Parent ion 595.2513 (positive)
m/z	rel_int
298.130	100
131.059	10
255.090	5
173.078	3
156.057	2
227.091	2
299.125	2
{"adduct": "[2M+H]+", "formula": "C15H15N5O2", "fragments": "298.130 C15H16N5O2+; 131.059 C8H7N2+", "smiles": "CN1CC(c2nc(Cc3c[nH]c4ncccc34)no2)CC1=O", "instrument": "Bruker timsTOF Pro 2", "collision_energy": "40 eV", "ccs": "224.2"}
